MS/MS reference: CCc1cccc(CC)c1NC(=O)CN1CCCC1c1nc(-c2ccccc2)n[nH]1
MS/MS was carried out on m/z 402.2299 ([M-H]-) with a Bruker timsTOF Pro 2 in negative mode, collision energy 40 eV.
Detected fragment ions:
MODERATE (5 to 30%) | 144.057, 157.064, 158.072, 170.073, 183.080, 187.125, 196.088, 197.086, 211.099, 213.115, 227.131, 402.231
MAJOR (over 30%) | 148.114, 184.088, 205.135, 225.115
